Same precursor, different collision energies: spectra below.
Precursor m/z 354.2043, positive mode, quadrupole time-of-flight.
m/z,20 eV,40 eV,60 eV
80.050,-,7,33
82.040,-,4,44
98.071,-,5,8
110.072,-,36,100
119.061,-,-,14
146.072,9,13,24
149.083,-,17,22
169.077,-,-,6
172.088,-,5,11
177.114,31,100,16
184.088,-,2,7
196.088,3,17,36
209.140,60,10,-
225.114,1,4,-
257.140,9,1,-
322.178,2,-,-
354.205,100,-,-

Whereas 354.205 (C18H24N7O+) is the most intense fragment under gentle conditions, 110.072 (C5H8N3+) prevails under harsh ones.
1. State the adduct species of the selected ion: [M+H]+
2. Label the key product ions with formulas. 209.140 C10H17N4O+, 196.088 C12H10N3+, 177.114 C9H13N4+, 172.088 C10H10N3+, 149.083 C7H9N4+, 146.072 C8H8N3+, 119.061 C7H7N2+, 110.072 C5H8N3+
3. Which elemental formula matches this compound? C18H23N7O
4. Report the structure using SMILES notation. CCn1ncnc1CN1CC(OC)CC1c1nc(-c2cccnc2)c[nH]1
